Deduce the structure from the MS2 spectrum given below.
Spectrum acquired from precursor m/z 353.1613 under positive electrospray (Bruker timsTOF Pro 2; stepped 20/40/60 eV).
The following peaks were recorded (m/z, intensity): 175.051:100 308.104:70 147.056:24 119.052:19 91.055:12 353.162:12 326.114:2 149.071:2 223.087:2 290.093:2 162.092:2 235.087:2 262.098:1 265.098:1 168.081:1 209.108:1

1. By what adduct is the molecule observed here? [M+H]+
2. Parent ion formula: C19H21N4O3+
3. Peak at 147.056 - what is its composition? C8H7N2O+
4. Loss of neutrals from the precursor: C2H7N (dimethylamine or ethylamine) to 308.104
5. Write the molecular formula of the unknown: C19H20N4O3
6. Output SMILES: CCNC(=O)c1cccc(CNC(=O)c2cn(C)nc2-c2ccoc2)c1
